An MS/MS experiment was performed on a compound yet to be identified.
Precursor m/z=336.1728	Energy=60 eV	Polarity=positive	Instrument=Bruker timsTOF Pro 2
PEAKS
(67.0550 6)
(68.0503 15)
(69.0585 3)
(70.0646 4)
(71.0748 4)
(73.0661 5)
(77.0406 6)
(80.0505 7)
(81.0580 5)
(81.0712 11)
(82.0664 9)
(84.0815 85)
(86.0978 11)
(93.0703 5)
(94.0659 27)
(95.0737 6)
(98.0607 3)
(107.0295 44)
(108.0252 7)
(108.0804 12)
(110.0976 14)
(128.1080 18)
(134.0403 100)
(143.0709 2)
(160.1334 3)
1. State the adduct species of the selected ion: [M+H]+
2. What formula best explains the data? C17H22FN3O3
3. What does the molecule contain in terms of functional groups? methoxy; nitrile; urea; benzene ring; morpholine; aryl fluoride
4. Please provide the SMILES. COCC1CN(C(=O)NCc2ccc(C#N)c(F)c2)CC(C)(C)O1
